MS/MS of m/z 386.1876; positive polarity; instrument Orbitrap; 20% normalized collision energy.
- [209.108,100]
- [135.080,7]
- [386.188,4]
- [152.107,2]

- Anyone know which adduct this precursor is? [M+H]+
- Formulas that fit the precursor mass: C21H24FN3O3 (+0.4 ppm), C9H24F5N9S (+2.0 ppm), C16H27F4N3OS (-2.0 ppm), C24H23N3O2 (+3.4 ppm), C11H25F2N9O2S (-4.3 ppm); 38 CHNOPSFCl formulas within 5 ppm
- Give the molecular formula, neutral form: C21H24FN3O3
- Functional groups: lactam, methoxy, urea, benzene ring, aryl fluoride
- Structure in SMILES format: COc1ccc(CCNC(=O)NCC2CC(=O)N(c3ccc(F)cc3)C2)cc1
